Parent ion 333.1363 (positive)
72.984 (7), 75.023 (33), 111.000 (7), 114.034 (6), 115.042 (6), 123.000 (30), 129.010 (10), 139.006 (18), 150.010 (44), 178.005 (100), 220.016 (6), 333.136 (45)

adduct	[M+H]+
formula	C18H21ClN2O2
precursor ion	C18H22ClN2O2+
fragments	220.016 C11H7ClNO2+; 178.005 C9H5ClNO+; 150.010 C8H5ClN+; 111.000 C6H4Cl+; 75.023 C6H3+
name	1-{[3-(2-chlorophenyl)-5-methyl-4-isoxazolyl]carbonyl}-2,6-dimethylpiperidine
smiles	Cc1onc(-c2ccccc2Cl)c1C(=O)N1C(C)CCCC1C
instrument	Orbitrap ID-X, MSn scans merged into one pseudo-MS2
collision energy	NCE 20/40/45/60 merged
